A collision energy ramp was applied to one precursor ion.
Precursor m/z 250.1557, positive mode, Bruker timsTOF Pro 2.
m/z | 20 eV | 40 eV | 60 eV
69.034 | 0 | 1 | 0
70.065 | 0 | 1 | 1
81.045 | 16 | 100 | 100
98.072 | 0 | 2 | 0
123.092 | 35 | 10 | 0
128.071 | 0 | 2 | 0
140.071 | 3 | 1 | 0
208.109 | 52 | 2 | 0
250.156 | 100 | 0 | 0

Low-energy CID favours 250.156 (C13H20N3O2+), whereas high-energy CID favours 81.045 (C4H5N2+).
Precursor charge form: [M+H]+. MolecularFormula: C13H19N3O2. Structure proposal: CC(C)n1ccc(CN2C(=O)CC(C)(C)C2=O)n1.
